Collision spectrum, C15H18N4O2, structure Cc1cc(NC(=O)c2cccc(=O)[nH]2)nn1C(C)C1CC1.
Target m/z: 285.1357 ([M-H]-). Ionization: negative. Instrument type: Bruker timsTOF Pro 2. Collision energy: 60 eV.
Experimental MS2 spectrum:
(92.0141; 5)
(94.0301; 100)
(122.0354; 8)
Ion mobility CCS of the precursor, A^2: 178.0
